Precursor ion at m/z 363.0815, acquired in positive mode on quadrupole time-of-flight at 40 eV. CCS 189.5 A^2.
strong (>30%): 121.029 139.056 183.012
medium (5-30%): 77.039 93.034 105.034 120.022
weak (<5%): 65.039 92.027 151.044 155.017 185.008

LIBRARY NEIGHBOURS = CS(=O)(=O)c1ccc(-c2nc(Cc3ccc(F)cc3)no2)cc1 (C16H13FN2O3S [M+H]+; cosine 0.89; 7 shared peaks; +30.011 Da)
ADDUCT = [M+H]+
CANDIDATE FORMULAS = C17H15FN2O4S (+1.6 ppm), C9H19FN4O6S2 (+3.4 ppm), C12H16ClFN6O2S (+3.9 ppm), C9H20ClN4O7P (-4.4 ppm), C11H17ClF6O4 (+6.3 ppm); 143 CHNOPSFCl formulas within 10 ppm
FORMULA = C17H15FN2O4S
FRAGMENTS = 139.056 C8H8FO+, 77.039 C6H5+
DIAGNOSTIC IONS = 77.039 = phenyl
GROUPS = sulfone; methoxy; benzene ring; aryl fluoride
SMILES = COc1ccc(Cc2noc(-c3ccc(S(C)(=O)=O)cc3)n2)cc1F
